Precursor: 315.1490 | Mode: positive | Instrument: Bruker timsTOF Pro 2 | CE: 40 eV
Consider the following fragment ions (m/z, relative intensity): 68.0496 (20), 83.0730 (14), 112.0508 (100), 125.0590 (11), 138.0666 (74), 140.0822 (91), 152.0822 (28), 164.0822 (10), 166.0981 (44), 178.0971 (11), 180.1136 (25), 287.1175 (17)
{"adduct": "[M+H]+", "formula": "C13H22N4O3S", "smiles": "CCOc1ccnc(N2CCN(S(=O)(=O)CC)CC2C)n1"}
